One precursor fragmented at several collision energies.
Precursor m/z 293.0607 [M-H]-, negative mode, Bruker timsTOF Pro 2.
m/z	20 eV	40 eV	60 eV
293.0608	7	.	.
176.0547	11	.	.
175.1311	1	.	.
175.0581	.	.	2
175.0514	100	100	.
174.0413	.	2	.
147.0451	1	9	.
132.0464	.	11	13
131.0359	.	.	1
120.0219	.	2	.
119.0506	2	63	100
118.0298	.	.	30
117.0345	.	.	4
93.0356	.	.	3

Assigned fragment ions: 175.0514 C9H7N2O2-; 132.0464 C8H6NO-; 118.0298 C7H4NO-. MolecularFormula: C13H14N2O4S. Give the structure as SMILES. O=C(Cc1noc2ccccc12)NC1CCS(=O)(=O)C1. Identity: 2-(1,2-benzoxazol-3-yl)-N-(1,1-dioxo-1lambda6-thiolan-3-yl)acetamide.
